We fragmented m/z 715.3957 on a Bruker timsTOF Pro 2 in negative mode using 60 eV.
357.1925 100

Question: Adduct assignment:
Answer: [2M-H]-
Question: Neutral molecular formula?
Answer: C19H26N4O3
Question: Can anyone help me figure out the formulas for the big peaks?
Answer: 357.1925 C19H25N4O3-
